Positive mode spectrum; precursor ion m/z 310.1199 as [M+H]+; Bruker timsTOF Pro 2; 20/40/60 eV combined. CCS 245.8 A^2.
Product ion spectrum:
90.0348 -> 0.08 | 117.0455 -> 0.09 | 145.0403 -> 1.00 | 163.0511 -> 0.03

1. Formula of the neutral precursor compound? C17H15N3O3
2. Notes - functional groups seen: carboxylic acid; amide; benzene ring; pyridine; pyrazole
3. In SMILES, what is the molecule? c1ccn2ncc(C(=O)NCC(C(=O)O)c3ccccc3)c2c1
